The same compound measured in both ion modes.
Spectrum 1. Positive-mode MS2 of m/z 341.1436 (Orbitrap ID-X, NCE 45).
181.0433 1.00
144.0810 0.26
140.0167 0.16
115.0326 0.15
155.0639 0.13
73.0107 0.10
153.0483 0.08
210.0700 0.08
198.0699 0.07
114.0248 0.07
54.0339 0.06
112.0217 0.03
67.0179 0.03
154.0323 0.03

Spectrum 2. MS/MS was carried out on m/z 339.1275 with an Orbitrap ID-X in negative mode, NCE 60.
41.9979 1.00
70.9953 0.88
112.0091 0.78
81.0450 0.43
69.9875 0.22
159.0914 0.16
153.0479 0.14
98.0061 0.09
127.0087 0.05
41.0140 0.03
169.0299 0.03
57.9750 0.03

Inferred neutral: 340.1363 from 341.1436 as [M+H]+, 340.1348 from 339.1275 as [M-H]-
Formula: C18H20N4OS
Major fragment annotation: from the [M+H]+ precursor, 181.0433 C8H9N2OS+, 155.0639 C7H11N2S+, 144.0810 C10H10N+, 140.0167 C6H6NOS+, 115.0326 C4H7N2S+
Proposed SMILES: c1ccc2[nH]cc(CCNC(=O)c3sc(NC4CC4)nc3C)c2c1
Can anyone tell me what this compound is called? 2-(cyclopropylamino)-N-[2-(1H-indol-3-yl)ethyl]-4-methyl-1,3-thiazole-5-carboxamide
